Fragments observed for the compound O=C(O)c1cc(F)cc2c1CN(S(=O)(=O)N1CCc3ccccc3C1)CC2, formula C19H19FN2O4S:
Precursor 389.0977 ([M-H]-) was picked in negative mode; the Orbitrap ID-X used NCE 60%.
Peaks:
- +++ (over 30%): 63.9619 [O2S-]; 64.9697 [HO2S-]; 121.0453 [C8H6F-]
- ++ (5 to 30%): 109.0454 [C7H6F-]; 148.0562 [C9H7FN-]; 165.0350
- + (up to 5%): 137.0401; 150.0718 [C9H9FN-]
